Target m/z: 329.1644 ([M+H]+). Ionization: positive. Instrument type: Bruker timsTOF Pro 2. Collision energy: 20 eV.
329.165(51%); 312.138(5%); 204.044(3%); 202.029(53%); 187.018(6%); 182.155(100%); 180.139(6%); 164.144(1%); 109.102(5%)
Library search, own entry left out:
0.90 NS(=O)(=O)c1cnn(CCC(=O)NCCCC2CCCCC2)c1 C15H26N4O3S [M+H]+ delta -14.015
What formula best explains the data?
C14H24N4O3S
Peak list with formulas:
312.138 C14H22N3O3S+; 182.155 C11H20NO+; 180.139 C11H18NO+
SMILES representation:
NS(=O)(=O)c1cnn(CCC(=O)NCCC2CCCCC2)c1
